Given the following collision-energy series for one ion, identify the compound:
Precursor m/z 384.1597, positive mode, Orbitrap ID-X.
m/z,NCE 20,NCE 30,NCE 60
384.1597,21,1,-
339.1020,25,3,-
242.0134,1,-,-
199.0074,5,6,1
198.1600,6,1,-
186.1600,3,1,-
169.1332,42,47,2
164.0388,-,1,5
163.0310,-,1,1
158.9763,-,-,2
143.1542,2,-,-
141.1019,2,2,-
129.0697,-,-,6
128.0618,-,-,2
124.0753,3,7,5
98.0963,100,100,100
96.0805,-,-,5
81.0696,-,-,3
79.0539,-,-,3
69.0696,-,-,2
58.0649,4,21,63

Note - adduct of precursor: [M+H]+
For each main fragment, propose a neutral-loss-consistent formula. 339.1020 C17H21Cl2N2O+; 169.1332 C9H17N2O+; 98.0963 C6H12N+; 58.0649 C3H8N+
So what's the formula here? C19H27Cl2N3O
Q: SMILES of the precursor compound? CN(C)CC1CCN(C(=O)NCC2CC2c2ccc(Cl)cc2Cl)CC1
